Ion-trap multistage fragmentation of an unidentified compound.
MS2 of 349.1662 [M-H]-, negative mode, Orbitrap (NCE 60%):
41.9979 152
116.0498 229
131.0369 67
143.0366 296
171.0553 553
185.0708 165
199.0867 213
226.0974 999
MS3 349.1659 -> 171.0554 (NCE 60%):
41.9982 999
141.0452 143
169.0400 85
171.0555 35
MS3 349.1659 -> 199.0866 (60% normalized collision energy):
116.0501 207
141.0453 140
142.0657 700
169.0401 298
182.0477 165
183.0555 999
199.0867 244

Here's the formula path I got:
C20H21N4O2- -(C10H14N2O)-> C10H7N2O-
C20H21N4O2- -(C8H10N2O)-> C12H11N2O-
formula	C20H22N4O2
smiles	COc1ccc(CN2CCN(C(=O)c3c[nH]c4ccccc34)CC2)cn1
name	3-{4-[(6-METHOXYPYRIDIN-3-YL)METHYL]PIPERAZINE-1-CARBONYL}-1H-INDOLE
